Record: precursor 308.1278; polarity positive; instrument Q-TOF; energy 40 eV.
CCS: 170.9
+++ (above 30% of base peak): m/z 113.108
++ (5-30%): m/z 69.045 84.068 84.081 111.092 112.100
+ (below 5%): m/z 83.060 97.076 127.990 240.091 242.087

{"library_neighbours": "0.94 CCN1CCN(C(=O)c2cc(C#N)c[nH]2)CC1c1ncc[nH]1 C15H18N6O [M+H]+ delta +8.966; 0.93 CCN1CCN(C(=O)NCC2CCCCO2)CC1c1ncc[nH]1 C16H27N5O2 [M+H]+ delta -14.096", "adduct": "[M+H]+", "candidate_formulas": "C11H18F5NO3 (-0.5 ppm), C6H20Cl2FN9 (+0.8 ppm), C14H18ClN5O (+1.7 ppm); 39 CHNOPSFCl formulas within 10 ppm", "formula": "C14H18ClN5O", "groups": "amide; tertiary amine; piperazine; imidazole; aryl chloride", "name": "4-(4-chloro-1H-pyrrole-2-carbonyl)-1-ethyl-2-(1H-imidazol-2-yl)piperazine", "smiles": "CCN1CCN(C(=O)c2cc(Cl)c[nH]2)CC1c1ncc[nH]1"}
